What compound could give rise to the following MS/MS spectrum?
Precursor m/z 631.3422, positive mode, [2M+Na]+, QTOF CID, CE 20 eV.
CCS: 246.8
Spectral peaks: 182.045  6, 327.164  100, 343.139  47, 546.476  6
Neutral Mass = 304.1760
Precursor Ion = C26H40N16NaO2+
Fragments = 327.164 C13H20N8NaO+
Formula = C13H20N8O
Rdbe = 8
Groups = amide
Smiles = Cc1c(C(=O)NCCn2ncnn2)nnn1CC1CCCC1
